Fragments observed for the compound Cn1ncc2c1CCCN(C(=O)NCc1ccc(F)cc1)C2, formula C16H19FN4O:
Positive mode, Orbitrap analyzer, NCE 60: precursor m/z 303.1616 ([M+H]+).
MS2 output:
strong (>30%): 44.0493 109.0446 109.0758
medium (5-30%): 95.0601 123.0915 152.1181
weak (<5%): 56.0492 82.0648 94.0649 135.0916
